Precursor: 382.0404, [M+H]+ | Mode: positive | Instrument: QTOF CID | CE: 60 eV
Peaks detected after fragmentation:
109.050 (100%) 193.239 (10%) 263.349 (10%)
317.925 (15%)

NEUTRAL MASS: 381.0324
FORMULA: C15H16BrN3O4
PRECURSOR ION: C15H17BrN3O4+
RDBE: 9
SMILES: CC1(C(=O)O)CCN(C(=O)c2ccc(Cn3cc(Br)cn3)o2)C1
